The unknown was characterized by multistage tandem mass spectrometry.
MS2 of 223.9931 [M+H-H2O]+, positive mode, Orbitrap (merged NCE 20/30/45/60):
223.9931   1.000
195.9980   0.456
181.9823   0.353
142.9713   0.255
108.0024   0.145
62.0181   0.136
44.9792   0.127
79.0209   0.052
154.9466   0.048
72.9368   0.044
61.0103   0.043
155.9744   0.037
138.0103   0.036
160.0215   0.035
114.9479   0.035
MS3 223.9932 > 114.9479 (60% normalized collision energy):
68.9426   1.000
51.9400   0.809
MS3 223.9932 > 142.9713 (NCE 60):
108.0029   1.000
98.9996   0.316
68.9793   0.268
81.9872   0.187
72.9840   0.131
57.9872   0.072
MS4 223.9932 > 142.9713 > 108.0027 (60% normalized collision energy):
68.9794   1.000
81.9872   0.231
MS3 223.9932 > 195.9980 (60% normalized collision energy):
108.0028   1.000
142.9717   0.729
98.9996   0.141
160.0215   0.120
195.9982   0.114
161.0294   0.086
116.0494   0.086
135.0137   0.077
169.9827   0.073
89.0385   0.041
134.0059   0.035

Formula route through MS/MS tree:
C10H7ClNOS+ -(CO)-> C9H7ClNS+
- Formula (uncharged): C10H8ClNO2S
- Annotated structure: O=C(O)CCc1nc2cc(Cl)ccc2s1
